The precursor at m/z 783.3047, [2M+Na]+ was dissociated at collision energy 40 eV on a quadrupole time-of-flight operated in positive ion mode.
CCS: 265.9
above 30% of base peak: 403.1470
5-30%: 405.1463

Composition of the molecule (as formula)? C19H25FN2O3S.
